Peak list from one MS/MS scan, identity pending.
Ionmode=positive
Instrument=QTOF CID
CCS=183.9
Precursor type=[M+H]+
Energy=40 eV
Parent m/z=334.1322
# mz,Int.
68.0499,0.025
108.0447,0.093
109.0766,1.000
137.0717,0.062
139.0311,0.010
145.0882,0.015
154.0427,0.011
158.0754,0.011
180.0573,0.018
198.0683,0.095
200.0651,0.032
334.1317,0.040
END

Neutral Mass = 333.1244
Precursor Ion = C17H21ClN3O2+
Fragments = 198.0683 C10H13ClNO+, 137.0717 C7H9N2O+, 109.0766 C6H9N2+, 108.0447 C6H6NO+
Formula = C17H20ClN3O2
Rdbe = 9
Groups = amide; benzene ring; morpholine; pyrazole; aryl chloride
Smiles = Cc1n[nH]c(C)c1CC(=O)N1CCOC(c2cccc(Cl)c2)C1
Name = 1-[2-(3-chlorophenyl)morpholin-4-yl]-2-(3,5-dimethyl-1H-pyrazol-4-yl)ethan-1-one
